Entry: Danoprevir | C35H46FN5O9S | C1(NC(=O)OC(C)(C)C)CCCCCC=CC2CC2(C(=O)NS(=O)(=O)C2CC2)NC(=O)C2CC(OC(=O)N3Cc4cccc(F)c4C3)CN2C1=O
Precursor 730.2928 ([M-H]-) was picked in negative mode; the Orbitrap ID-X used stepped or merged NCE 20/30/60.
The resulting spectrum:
[
1) mz: 120.0117, int: 100
2) mz: 79.9806, int: 25
3) mz: 134.0404, int: 12
4) mz: 180.0455, int: 9
5) mz: 61.9700, int: 7
6) mz: 730.2906, int: 5
7) mz: 63.9619, int: 4
8) mz: 310.1546, int: 4
9) mz: 78.9728, int: 3
]
